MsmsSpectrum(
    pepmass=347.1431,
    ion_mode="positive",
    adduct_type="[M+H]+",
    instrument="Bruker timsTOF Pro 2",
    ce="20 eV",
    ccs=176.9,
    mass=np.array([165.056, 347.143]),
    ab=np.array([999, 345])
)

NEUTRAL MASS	346.1351
FORMULA	C18H22N2O3S
FRAGMENTS	165.056 C9H9O3+
GROUPS	amide; methoxy; benzene ring; piperidine; thiazole
SMILES	COc1cccc(C(=O)N2CCC(c3nc(C)cs3)CC2)c1OC
